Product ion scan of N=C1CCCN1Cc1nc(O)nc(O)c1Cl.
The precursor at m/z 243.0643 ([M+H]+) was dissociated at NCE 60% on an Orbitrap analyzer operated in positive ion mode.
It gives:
abundant: m/z 68.049 [C4H6N+]	119.060	155.037
less abundant: m/z 52.018 [C3H2N+]	85.076 [C4H9N2+]	87.995	95.024 [C4H3N2O+]	97.076 [C5H9N2+]	104.026	115.990	129.969 [C4HClNO2+]	131.001 [C4H4ClN2O+]	146.996 [C4H4ClN2O2+]	162.066 [C8H8N3O+]	183.032 [C8H8ClN2O+]
low abundance: m/z 103.990
